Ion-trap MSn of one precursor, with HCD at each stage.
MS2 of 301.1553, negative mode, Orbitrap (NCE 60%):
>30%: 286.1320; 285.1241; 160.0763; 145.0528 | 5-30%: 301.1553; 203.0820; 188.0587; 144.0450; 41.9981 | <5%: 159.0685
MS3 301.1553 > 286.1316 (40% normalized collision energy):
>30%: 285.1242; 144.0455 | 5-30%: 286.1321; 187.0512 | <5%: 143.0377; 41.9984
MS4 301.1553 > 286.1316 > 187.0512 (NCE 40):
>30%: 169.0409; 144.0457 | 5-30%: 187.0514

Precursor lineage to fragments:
C17H21N2O3- -(CH3)-> C16H18N2O3- -(C6H11O)-> C10H7N2O2-
1. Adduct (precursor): [M-H]-
2. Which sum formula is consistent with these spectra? C17H22N2O3
3. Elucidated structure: CC1(C)C(=O)Nc2ccc(C(=O)NC3CCC(O)CC3)cc21
